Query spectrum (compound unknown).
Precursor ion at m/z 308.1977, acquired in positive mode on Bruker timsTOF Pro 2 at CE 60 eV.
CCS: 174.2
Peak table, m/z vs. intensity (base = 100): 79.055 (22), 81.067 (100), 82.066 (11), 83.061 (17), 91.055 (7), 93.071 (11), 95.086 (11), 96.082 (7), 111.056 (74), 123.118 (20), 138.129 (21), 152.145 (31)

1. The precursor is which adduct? [M+H]+
2. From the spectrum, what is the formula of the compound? C16H25N3O3
3. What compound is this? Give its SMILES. CCc1noc(COCC(=O)N2CC(C)(C)C3CCCC32)n1
